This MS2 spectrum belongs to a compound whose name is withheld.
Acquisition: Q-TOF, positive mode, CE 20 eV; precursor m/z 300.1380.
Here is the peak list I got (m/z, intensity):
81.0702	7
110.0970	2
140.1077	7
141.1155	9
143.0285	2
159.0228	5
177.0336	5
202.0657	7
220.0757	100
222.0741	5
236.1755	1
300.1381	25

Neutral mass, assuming [M+H]+: 300.1380 - 1.0073 = 299.1307 Da.
31 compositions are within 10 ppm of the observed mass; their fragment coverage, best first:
C13H21N3O3S +1.2 ppm, 100%
C11H23FNO5P +3.1 ppm, 96%
C11H26NO4PS -4.3 ppm, 96%
The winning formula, C13H21N3O3S, shows a +1.2 ppm deviation and RDBE 5.
Top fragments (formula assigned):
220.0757 C7H14N3O3S+, loss of C6H8
202.0657 C7H12N3O2S+, loss of C6H10O
141.1155 C8H15NO+, loss of C5H7N2O2S
140.1077 C8H14NO+, loss of C5H8N2O2S
81.0702 C6H9+, loss of C7H13N3O3S
Bond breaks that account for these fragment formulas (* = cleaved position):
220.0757 *OCCN(*)S(=O)(=O)c1cn(C)c(C)n1
141.1155 *N1CCOC2(CCCC2)C1
140.1077 *N1CCOC2(CCCC2)C1
81.0702 *CC1(*)CCCC1
Final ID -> Cc1nc(S(=O)(=O)N2CCOC3(CCCC3)C2)cn1C | C13H21N3O3S
